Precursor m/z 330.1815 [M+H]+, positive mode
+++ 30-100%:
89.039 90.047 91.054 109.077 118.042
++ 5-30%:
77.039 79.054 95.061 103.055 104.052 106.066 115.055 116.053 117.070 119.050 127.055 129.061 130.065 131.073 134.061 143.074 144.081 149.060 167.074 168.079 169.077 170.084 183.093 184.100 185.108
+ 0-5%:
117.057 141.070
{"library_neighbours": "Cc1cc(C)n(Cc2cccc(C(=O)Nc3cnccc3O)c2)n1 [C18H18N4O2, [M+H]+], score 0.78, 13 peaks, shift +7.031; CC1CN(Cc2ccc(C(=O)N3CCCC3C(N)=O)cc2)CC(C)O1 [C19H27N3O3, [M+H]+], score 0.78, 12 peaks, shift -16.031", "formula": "C18H23N3O3", "precursor_ion": "C18H24N3O3+", "fragments": "119.050 C8H7O+, 109.077 C6H9N2+, 91.054 C7H7+, 90.047 C7H6+, 89.039 C7H5+", "rdbe": "9", "smiles": "COC(=O)C(C)(C)NC(=O)c1cccc(Cn2nc(C)cc2C)c1", "name": "methyl 2-({3-[(3,5-dimethyl-1H-pyrazol-1-yl)methyl]phenyl}formamido)-2-methylpropanoate", "instrument": "Bruker timsTOF Pro 2", "collision_energy": "60 eV", "ccs": "187.6"}
